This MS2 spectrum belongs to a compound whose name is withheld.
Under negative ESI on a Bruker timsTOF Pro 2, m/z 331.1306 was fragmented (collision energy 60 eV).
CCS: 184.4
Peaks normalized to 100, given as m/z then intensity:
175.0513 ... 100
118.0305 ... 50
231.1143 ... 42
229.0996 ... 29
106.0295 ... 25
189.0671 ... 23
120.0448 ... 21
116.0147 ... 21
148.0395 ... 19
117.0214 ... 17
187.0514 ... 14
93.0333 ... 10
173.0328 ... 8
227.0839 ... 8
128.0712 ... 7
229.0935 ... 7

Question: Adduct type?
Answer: [M-H]-
Question: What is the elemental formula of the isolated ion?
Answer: C17H19N2O5-
Question: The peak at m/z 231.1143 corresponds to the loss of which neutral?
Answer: C4H4O3
Question: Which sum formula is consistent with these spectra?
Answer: C17H20N2O5
Question: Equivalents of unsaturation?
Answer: 9
Question: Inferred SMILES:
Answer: O=C1COc2cc(C(=O)N3CCCC(C(=O)OCC)C3)ccc2N1
